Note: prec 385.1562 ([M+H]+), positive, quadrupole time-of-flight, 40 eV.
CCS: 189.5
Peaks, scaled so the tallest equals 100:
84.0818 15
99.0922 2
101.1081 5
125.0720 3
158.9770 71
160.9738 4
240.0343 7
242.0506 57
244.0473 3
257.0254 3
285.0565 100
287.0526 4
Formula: C18H26Cl2N4O
Smiles: NC1CCCN(C(=O)NC2CCN(Cc3cc(Cl)cc(Cl)c3)CC2)C1
